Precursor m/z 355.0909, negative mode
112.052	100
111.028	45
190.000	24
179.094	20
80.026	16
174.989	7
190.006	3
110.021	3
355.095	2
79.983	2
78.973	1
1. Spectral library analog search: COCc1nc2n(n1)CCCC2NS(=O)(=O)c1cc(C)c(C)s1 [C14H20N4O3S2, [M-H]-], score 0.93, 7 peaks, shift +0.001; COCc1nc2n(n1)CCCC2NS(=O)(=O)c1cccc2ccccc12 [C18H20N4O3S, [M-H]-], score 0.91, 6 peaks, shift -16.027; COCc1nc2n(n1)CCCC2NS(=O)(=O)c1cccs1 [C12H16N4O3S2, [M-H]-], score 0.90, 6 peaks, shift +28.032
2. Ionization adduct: [M-H]-
3. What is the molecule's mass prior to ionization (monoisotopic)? 356.0977
4. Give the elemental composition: C14H20N4O3S2
5. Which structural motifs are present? methoxy, sulfonamide, thiophene
6. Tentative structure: COCc1nc2n(n1)CCCC2NS(=O)(=O)c1cc(C)sc1C
7. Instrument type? Bruker timsTOF Pro 2
8. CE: 40 eV
9. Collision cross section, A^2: 181.1
